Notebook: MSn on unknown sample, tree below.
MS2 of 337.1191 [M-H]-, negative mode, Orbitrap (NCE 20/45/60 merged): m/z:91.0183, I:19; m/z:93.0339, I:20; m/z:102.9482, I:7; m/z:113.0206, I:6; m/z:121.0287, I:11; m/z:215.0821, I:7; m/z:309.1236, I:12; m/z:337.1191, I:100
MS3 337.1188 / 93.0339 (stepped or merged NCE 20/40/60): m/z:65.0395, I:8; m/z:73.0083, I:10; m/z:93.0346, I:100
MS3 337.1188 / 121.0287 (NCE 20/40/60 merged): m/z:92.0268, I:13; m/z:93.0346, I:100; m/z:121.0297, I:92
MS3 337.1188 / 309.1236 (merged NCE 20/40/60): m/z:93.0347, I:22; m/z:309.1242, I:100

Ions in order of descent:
C19H17N2O4-, minus C13H12N2O3 gives C6H5O-
C19H17N2O4-, minus C12H12N2O2 gives C7H5O2-
C19H17N2O4-, minus CO gives C18H17N2O3-
FORMULA	C19H18N2O4
SMILES	Cc1cc(NC(=O)c2ccc3c(c2)OCO3)ccc1N1CCCC1=O
